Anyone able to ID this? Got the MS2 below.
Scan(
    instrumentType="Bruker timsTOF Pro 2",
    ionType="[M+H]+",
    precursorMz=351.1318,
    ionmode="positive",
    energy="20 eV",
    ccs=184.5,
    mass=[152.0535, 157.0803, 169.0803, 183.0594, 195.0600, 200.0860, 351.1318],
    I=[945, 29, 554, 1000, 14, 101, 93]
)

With [M+H]+ as the ion type, we get M = 351.1318 - 1.0073 = 350.1245.
Within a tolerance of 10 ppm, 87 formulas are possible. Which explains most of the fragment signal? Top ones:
C18H17F3N2O2 +0.9 ppm, 100%
C11H17F3N8S -1.1 ppm, 100%
C9H20F2N4O8 -1.1 ppm, 100%
C8H15F5N8O2 +2.0 ppm, 100%
C16H22N4OS2 +2.9 ppm, 100%
Fragments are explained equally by C16H22N4OS2 and C18H17F3N2O2; identified formula C16H22N4OS2 (+2.9 ppm, RDBE 8).
My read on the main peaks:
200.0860 C8H14N3OS+, loss of C8H9NS
183.0594 C8H11N2OS+, loss of C8H12N2S
169.0803 C8H13N2S+, loss of C8H10N2OS
152.0535 C8H10NS+, loss of C8H13N3OS
So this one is 3-(5-tert-butyl-1,3-thiazol-2-yl)-1-[1-(1,3-thiazol-2-yl)cyclopentyl]urea, C16H22N4OS2, with SMILES CC(C)(C)c1cnc(NC(=O)NC2(c3nccs3)CCCC2)s1.
